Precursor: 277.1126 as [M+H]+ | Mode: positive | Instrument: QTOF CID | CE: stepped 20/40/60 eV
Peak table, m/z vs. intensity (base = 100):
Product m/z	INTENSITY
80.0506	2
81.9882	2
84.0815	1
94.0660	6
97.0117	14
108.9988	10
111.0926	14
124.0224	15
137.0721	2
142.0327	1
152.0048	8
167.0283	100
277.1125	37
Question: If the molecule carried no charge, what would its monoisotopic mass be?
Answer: 276.1045
Question: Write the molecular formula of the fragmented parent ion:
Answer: C13H17N4OS+
Question: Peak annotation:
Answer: 167.0283 C7H7N2OS+, 152.0048 C6H4N2OS+, 124.0224 C6H6NS+, 111.0926 C6H11N2+, 108.9988 C5H3NS+
Question: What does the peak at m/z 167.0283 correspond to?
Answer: C7H7N2OS+
Question: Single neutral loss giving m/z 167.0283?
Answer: C6H10N2
Question: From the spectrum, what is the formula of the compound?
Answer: C13H16N4OS
Question: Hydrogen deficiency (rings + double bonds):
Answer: 8
Question: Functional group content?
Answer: nitrile; urea; thioether; pyridine; piperidine
Question: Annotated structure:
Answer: C1CN(C(=O)Nc2ccc(SC)cn2)CCC1C#N
